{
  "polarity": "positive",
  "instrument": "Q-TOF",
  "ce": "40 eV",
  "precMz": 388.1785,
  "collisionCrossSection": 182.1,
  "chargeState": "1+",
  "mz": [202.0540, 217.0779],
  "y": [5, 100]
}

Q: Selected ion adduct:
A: [M+H]+
Q: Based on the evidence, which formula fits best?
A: C19H22FN5O3
Q: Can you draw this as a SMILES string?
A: CCc1c(C(=O)N(C)Cc2nc(CCOC)no2)cnn1-c1ccc(F)cc1
